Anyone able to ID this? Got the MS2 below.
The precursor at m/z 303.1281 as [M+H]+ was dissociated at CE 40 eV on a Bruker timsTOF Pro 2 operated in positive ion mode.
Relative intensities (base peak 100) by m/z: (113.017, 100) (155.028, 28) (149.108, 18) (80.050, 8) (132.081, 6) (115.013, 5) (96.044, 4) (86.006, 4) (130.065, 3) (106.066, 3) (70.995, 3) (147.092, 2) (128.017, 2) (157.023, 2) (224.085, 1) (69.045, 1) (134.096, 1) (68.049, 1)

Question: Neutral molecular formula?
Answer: C15H18N4OS
Question: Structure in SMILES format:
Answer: CC(=O)Nc1nc(CN2CCCC2c2cccnc2)cs1
Question: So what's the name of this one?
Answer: N-(4-{[2-(pyridin-3-yl)pyrrolidin-1-yl]methyl}-1,3-thiazol-2-yl)acetamide
